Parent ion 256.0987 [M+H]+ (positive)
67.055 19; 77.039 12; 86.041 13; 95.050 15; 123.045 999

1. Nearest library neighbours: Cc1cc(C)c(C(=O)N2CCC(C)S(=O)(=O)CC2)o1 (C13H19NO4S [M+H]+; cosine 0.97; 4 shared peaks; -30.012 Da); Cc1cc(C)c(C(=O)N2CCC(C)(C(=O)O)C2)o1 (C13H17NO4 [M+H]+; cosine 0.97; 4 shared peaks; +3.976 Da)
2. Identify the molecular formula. C12H14FNO4
3. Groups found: carboxylic acid; amide; pyrrolidine; furan
4. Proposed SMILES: Cc1cc(C)c(C(=O)N2CCC(F)(C(=O)O)C2)o1
5. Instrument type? Bruker timsTOF Pro 2
6. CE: 40 eV
7. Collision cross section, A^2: 155.1
